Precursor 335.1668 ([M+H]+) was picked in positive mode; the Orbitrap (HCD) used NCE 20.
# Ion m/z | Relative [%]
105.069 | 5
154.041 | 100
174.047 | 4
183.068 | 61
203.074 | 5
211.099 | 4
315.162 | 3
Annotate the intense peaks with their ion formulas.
203.074 C7H9F2N4O+; 183.068 C7H8FN4O+; 154.041 C6H5FN3O+
Proposed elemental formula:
C17H20F2N4O
rdbe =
9
Which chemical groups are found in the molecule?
urea, benzene ring, pyrazole
Can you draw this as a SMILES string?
Cn1ncc(NC(=O)N2CC(C)(C)C2c2ccccc2)c1C(F)F
